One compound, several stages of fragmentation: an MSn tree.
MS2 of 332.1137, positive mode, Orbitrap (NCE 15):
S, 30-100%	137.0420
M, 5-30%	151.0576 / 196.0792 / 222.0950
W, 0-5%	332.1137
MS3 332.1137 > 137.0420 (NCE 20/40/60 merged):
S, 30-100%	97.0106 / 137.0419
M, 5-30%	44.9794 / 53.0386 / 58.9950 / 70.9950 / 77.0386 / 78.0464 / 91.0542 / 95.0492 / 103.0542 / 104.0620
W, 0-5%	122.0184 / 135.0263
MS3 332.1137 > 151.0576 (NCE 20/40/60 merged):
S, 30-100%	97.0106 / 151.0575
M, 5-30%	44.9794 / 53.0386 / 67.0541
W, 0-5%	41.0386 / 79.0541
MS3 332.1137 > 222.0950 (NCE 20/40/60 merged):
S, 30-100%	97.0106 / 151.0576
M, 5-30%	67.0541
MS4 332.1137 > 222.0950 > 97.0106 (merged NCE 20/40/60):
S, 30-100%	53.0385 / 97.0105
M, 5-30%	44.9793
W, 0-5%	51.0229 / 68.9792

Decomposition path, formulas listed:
C18H22NOS2+ -(C10H13NOS)-> C8H9S+
C18H22NOS2+ -(C9H11NOS)-> C9H11S+
C18H22NOS2+ -(C6H6S)-> C12H16NOS+ -(C7H11NO)-> C5H5S+
- Which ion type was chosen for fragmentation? [M+H-H2O]+
- Which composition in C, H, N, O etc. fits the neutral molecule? C18H23NO2S2
- Best-matching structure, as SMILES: CC(O)c1ccc(CCNC(=O)C2(c3cccs3)CCCC2)s1
